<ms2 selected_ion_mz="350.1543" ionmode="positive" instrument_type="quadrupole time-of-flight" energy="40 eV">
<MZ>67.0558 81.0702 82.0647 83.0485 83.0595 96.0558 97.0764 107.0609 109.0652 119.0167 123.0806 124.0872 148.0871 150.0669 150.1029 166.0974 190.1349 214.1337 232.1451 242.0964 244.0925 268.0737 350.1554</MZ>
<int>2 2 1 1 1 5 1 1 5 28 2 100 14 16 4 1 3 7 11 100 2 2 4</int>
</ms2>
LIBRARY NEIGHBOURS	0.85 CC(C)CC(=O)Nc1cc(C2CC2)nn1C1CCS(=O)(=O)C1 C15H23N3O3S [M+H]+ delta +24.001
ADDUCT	[M+H]+
CANDIDATE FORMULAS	C25H19NO (+1.0 ppm), C17H20F5NO (+1.5 ppm), C17H23N3O3S (+2.9 ppm), C10H20FN9O2S (+7.3 ppm), C14H25ClFN5S (-9.4 ppm); 60 CHNOPSFCl formulas within 10 ppm
FORMULA	C17H23N3O3S
SMILES	O=C(CC1C=CCC1)Nc1cc(C2CC2)nn1C1CCS(=O)(=O)C1
NAME	2-(cyclopent-2-en-1-yl)-N-[3-cyclopropyl-1-(1,1-dioxo-1lambda6-thiolan-3-yl)-1H-pyrazol-5-yl]acetamide
